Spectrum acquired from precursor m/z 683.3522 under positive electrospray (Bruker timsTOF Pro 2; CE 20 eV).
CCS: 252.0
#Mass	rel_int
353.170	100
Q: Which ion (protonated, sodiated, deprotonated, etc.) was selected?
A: [2M+Na]+
Q: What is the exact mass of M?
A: 330.1804
Q: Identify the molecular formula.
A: C16H22N6O2
Q: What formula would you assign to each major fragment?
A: 353.170 C16H22N6NaO2+
